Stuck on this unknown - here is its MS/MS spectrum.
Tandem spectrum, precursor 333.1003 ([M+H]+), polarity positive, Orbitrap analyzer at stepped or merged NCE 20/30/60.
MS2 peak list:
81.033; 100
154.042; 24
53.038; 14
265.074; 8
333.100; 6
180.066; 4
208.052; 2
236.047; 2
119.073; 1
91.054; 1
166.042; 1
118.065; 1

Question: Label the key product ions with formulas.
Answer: 265.074 C13H14ClN2O2+, 180.066 C9H10NO3+, 154.042 C8H9ClN+, 81.033 C5H5O+, 53.038 C4H5+
Question: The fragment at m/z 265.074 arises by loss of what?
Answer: C4H4O
Question: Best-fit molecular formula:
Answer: C17H17ClN2O3
Question: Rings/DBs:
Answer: 10
Question: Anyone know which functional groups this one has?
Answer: amide, lactam, benzene ring, furan, aryl chloride
Question: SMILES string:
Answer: Cc1ccc(N2CC(C(=O)NCc3ccco3)CC2=O)cc1Cl
Question: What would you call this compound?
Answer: 1-(3-chloro-4-methylphenyl)-N-(furan-2-ylmethyl)-5-oxopyrrolidine-3-carboxamide
